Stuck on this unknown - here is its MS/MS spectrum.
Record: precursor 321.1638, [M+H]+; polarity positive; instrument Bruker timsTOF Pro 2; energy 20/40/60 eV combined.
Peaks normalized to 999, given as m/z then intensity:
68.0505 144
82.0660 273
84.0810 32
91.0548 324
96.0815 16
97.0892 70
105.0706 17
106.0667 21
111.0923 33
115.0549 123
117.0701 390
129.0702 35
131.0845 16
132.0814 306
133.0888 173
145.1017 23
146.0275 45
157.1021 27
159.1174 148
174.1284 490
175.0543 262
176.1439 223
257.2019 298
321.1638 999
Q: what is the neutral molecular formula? C17H24N2O2S
Connectivity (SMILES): CC1CN(S(=O)(=O)CCCCC#N)CCC1c1ccccc1
